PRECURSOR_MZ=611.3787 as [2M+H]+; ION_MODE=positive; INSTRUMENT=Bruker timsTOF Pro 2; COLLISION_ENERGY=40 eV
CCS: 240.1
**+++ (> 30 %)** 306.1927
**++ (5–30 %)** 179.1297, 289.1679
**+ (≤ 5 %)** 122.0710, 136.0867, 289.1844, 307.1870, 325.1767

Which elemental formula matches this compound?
C15H23N5O2
Q: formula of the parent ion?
C30H47N10O4+
Putative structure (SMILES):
NCC1CCC(C(=O)N2CCCN(c3ncccn3)CC2)O1
